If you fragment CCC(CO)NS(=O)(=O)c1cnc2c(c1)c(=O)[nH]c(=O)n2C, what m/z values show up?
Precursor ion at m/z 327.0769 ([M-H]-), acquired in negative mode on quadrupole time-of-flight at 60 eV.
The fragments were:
strong (>30%): 120.057 121.041 124.994 133.041 150.996 176.047 177.018 179.987 212.014
medium (5-30%): 77.965 78.035 117.046 119.025 148.054 150.029 192.041
